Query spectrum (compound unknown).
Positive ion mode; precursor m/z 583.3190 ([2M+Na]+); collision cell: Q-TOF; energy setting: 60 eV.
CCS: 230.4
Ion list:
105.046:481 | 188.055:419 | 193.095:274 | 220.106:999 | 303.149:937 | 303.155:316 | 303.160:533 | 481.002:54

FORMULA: C12H20N6O2
SMILES: C1(n2nnnc2CNC(=O)N2CCCOC(C)C2)CC1
